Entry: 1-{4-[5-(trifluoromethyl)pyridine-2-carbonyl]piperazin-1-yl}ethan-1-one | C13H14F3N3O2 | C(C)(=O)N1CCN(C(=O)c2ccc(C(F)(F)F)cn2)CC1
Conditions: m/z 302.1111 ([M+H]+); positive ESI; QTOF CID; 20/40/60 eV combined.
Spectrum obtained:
Mass: 126.016, 146.022, 164.032, 173.033, 174.018, 217.059, 242.091, 243.077, 260.101, 302.112
height: 0.09, 0.74, 0.06, 0.29, 0.17, 0.59, 0.05, 0.06, 1.00, 0.30
ion: C6H2F2N+, C6H3F3N+, -, C7H4F3N2+, -, C9H8F3N2O+, C11H11F3N3+, -, C11H13F3N3O+, C13H15F3N3O2+
